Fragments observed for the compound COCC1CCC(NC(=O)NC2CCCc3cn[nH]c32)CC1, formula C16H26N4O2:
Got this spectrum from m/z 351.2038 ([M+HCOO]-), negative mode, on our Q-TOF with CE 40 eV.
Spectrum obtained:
        mz norm. int.
   119.061       0.80
   136.088       1.00
   185.130       0.11
CCS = 191.0
